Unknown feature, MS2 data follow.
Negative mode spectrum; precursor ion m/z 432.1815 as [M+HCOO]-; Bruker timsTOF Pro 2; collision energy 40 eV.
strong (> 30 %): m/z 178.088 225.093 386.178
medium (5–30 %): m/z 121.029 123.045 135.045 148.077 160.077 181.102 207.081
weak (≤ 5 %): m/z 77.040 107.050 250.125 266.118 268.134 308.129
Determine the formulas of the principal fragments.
386.178 C25H24NO3-; 207.081 C15H11O-; 181.102 C14H13-; 178.088 C10H12NO2-; 148.077 C9H10NO-; 135.045 C8H7O2-; 123.045 C7H7O2-; 121.029 C7H5O2-
State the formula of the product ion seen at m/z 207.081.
C15H11O-
Q: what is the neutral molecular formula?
C25H25NO3
Substructure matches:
amide; phenol; benzene ring; morpholine
Proposed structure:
O=C(CC(c1ccccc1)c1ccccc1)N1CCOC(c2cccc(O)c2)C1
